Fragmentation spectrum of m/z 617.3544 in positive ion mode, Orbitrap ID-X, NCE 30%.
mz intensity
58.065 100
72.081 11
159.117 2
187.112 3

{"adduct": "[M+H]+", "candidate_formulas": "C32H48N4O8 (-0.1 ppm), C36H48F4N2S (-0.5 ppm), C32H57Cl2F3OS (+1.9 ppm), C20H45F5N10O6 (+4.5 ppm), C28H54ClFN2O9 (-5.0 ppm); 178 CHNOPSFCl formulas within 5 ppm", "formula": "C32H48N4O8", "fragments": "72.081 C4H10N+; 58.065 C3H8N+", "diagnostic_ions": "58.065 = dimethyliminium", "class": "Phenylpropanoids and polyketides / Macrolactams", "smiles": "COC1C=CC=C(C)C(=O)NC2=CC(=O)C(NCCN(C)C)=C(CC(C)CC(OC)C(O)C(C)C=C(C)C1OC(N)=O)C2=O", "name": "alvespimycin"}
